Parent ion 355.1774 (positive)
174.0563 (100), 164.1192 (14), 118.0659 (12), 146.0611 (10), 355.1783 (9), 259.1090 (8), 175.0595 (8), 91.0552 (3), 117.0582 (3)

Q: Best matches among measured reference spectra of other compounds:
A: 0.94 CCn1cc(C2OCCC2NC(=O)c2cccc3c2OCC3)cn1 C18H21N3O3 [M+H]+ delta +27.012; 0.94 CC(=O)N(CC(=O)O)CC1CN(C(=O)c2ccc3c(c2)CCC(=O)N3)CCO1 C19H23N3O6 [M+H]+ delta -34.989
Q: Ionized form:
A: [M+H]+
Q: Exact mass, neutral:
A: 354.1692
Q: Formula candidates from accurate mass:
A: C19H22N4O3 (+2.6 ppm), C17H19FN8 (-4.4 ppm), C15H28ClFN2O4 (-5.8 ppm), C12H19FN10O2 (+7.0 ppm), C19H25ClF2N2 (+7.6 ppm); 50 CHNOPSFCl formulas within 10 ppm
Q: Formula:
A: C19H22N4O3
Q: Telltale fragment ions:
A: 91.0552 = benzyl/tropylium
Q: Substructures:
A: amide, lactam, benzene ring, pyrazole
Q: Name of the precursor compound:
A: N-[(2R,3S)-2-(1,3-dimethyl-1H-pyrazol-4-yl)oxolan-3-yl]-2-oxo-1,2,3,4-tetrahydroquinoline-6-carboxamide
Q: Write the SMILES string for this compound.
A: Cc1nn(C)cc1C1OCCC1NC(=O)c1ccc2c(c1)CCC(=O)N2
Q: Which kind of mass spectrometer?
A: Bruker timsTOF Pro 2
Q: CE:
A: stepped 20/40/60 eV
Q: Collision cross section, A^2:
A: 196.9
